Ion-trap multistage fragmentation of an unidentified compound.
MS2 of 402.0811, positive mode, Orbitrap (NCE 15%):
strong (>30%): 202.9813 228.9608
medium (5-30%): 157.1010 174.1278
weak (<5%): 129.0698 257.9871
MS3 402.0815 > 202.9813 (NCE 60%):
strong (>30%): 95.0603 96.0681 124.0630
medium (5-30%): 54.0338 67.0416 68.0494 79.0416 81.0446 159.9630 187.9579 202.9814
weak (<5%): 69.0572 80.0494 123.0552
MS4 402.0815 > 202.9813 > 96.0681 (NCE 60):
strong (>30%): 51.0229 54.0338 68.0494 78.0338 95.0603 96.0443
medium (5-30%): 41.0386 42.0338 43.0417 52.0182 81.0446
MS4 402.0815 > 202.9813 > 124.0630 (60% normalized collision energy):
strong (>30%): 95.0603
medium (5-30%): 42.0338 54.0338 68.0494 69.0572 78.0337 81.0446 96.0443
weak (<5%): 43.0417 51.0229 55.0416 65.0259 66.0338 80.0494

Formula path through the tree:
C19H21BrN3O2+ -(C13H13NO)-> C6H8BrN2O+ -(CBrO)-> C5H8N2+
C19H21BrN3O2+ -(C13H13NO)-> C6H8BrN2O+ -(Br)-> C6H8N2O+
What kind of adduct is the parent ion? [M+H]+
Elemental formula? C19H20BrN3O2
Enter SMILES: C1CC2(C1)CN(C(=O)Nc1cc(Br)cn(C)c1=O)C2c1ccccc1
